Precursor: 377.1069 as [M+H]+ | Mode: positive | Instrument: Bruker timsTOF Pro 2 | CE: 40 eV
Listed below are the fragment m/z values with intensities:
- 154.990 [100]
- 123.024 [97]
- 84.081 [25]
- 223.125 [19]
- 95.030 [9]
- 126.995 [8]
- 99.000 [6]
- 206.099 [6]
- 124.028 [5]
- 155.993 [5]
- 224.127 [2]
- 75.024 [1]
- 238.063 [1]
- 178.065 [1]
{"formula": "C19H18ClFN2O3", "smiles": "O=C(NC1CCN(C(=O)c2cc(Cl)ccc2O)CC1)c1ccc(F)cc1", "name": "N-[1-(5-chloro-2-hydroxybenzoyl)piperidin-4-yl]-4-fluorobenzamide"}
